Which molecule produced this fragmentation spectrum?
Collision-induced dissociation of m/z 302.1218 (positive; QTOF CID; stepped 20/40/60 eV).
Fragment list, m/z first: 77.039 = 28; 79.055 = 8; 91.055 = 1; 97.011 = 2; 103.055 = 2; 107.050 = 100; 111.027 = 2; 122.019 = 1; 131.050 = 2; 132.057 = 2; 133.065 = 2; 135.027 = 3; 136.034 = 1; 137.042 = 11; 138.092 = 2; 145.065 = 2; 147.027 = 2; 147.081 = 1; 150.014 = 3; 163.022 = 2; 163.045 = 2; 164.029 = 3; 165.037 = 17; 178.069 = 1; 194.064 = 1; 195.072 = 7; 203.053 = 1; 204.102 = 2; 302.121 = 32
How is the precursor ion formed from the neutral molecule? [M+H]+
Which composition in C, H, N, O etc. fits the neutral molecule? C17H19NO2S
Substructure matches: amide, phenol, benzene ring, thiophene
Identify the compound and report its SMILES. Cc1ccc(C2CC2C(=O)N(C)Cc2cccc(O)c2)s1
Which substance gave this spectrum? N-[(3-hydroxyphenyl)methyl]-N-methyl-2-(5-methylthiophen-2-yl)cyclopropane-1-carboxamide
